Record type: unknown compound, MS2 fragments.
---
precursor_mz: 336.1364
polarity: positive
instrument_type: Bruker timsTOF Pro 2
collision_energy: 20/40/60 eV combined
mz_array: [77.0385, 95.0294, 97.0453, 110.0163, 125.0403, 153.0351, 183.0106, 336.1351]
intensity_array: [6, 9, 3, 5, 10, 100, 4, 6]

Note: [M+H]+ assumed; M = 336.1364 - 1.0073 = 335.1291 Da.
Filtering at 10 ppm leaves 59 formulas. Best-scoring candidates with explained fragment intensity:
C13H19F2N3O5 -0.5 ppm, 100%
C16H18FN3O4 +3.0 ppm, 100%
C14H23F2N3S2 -3.1 ppm, 100%
C14H15F2N7O -4.4 ppm, 100%
Fragment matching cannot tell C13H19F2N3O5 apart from C16H18FN3O4; the correct formula is C16H18FN3O4 (+3.0 ppm, RDBE 9).
The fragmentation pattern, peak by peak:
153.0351 C8H6FO2+, loss of C8H13N3O2
125.0403 C7H6FO+, loss of C9H13N3O3
95.0294 C6H4F+, loss of C10H15N3O4
77.0385 C6H5+, loss of C10H14FN3O4; phenyl
Substructures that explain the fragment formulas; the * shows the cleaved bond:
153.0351 *C(=O)c1ccc(OC)c(F)c1
125.0403 *c1ccc(OC)c(F)c1
95.0294 *c1ccc(*)c(F)c1
The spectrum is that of 3-fluoro-4-methoxy-N-{[5-(oxan-3-yl)-1,3,4-oxadiazol-2-yl]methyl}benzamide, C16H18FN3O4, SMILES COc1ccc(C(=O)NCc2nnc(C3CCCOC3)o2)cc1F.
